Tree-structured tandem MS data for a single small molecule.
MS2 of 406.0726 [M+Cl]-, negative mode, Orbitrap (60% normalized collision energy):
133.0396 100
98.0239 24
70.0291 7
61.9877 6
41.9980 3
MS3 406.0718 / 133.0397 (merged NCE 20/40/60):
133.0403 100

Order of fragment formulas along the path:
C19H18Cl2N3O3-, minus C12H13Cl2NO2 gives C7H5N2O-
Formula: C19H18ClN3O3
Class: Organoheterocyclic compounds > Benzisoxazoles
Smiles: O=C(CCC(=O)Nc1noc2ccccc12)NCCc1ccc(Cl)cc1
Name: N-(1,2-BENZOXAZOL-3-YL)-N'-[2-(4-CHLOROPHENYL)ETHYL]BUTANEDIAMIDE
